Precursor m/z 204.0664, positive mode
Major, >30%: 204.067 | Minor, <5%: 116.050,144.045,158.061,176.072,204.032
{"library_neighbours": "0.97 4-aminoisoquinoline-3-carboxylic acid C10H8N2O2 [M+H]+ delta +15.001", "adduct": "[M+H]+", "candidate_formulas": "C6H12F3NOS (-0.2 ppm), C8H10FNO4 (-1.3 ppm), C11H9NO3 (+4.3 ppm)", "formula": "C11H9NO3", "groups": "carboxylic acid, benzene ring", "smiles": "c1(-c2nc(C(=O)O)c(C)o2)ccccc1", "instrument": "Orbitrap ID-X", "collision_energy": "20% (normalized)"}
